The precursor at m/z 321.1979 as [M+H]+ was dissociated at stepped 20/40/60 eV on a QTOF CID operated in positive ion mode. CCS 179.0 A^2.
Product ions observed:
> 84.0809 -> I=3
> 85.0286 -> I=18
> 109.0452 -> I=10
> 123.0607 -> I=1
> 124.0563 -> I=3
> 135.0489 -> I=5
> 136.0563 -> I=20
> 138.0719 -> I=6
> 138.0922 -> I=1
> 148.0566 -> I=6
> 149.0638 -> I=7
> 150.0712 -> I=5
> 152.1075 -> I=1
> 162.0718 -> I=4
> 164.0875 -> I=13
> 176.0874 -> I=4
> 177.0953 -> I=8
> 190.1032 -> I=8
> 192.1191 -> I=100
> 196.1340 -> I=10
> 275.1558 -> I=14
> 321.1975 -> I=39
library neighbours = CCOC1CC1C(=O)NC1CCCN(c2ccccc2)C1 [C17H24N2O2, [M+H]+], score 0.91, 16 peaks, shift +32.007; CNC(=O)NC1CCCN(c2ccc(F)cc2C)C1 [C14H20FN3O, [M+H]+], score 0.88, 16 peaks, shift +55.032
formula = C18H25FN2O2
neutral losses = C2H6O (ethanol) to 275.1558
diagnostic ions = 109.0452 = fluorobenzyl
smiles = CCOC1CC1C(=O)NC1CCCN(c2ccc(F)cc2C)C1
name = 2-ethoxy-N-[1-(4-fluoro-2-methylphenyl)piperidin-3-yl]cyclopropane-1-carboxamide
